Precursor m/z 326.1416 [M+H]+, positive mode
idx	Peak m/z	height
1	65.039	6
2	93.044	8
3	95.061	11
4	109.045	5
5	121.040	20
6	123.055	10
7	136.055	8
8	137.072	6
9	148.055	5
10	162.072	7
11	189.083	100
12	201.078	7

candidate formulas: C17H16FN5O (+1.3 ppm), C9H20F5N5S (-5.0 ppm), C12H25ClN3O3P (+6.5 ppm); 40 CHNOPSFCl formulas within 10 ppm
formula: C17H16FN5O
rdbe: 12
groups: amide; benzene ring; pyrazole; aryl fluoride
smiles: c1cc(F)ccc1-n1ccc(CCNC(=O)c2ccnnc2C)n1
instrument: Bruker timsTOF Pro 2
collision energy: 40 eV
ccs: 175.9
